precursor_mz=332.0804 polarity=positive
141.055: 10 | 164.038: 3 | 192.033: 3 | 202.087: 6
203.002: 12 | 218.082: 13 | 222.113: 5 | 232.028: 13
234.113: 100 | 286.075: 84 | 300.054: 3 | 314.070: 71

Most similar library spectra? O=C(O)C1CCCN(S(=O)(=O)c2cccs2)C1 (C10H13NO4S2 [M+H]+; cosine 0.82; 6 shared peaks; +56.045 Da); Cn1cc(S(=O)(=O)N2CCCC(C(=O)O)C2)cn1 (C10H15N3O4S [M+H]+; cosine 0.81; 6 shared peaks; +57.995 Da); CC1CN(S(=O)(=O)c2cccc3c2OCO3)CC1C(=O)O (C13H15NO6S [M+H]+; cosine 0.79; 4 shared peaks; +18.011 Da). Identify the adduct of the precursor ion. [M+H]+. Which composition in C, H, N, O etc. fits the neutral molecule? C13H17NO7S. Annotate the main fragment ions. 314.070 C13H16NO6S+, 286.075 C12H16NO5S+, 232.028 C8H10NO5S+, 203.002 C7H7O5S+, 141.055 C7H9O3+. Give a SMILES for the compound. COC(=O)c1cc(S(=O)(=O)N2CCCC(C(=O)O)C2)oc1C. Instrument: Bruker timsTOF Pro 2. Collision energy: 20 eV. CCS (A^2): 172.0.
